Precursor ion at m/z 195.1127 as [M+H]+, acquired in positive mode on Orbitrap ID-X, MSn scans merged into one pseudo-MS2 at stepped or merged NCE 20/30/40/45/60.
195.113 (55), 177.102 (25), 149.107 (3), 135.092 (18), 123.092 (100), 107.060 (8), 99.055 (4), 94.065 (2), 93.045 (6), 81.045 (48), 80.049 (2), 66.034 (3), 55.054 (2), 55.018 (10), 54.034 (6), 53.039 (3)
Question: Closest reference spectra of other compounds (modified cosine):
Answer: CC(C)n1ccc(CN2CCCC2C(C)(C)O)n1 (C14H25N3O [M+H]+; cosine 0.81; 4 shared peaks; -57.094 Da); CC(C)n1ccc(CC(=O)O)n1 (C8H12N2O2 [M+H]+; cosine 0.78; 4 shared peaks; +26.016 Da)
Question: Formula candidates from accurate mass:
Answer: C10H14N2O2 (-0.5 ppm), C5H15ClN6 (+3.9 ppm)
Question: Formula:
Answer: C10H14N2O2
Question: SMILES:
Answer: O=C(O)CCn1ncc2c1CCCC2
